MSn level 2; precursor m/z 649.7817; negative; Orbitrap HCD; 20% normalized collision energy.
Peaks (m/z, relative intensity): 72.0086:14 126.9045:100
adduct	[M-H]-
neutral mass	650.7901
formula	C15H12I3NO4
fragments	126.9045 I-, 72.0086 C2H2NO2-
class	Amino acids, peptides, and analogues
groups	carboxylic acid, phenol, primary amine, benzene ring
smiles	c1c(Oc2c(I)cc(CC(N)C(=O)O)cc2I)ccc(O)c1I
name	liothyronine
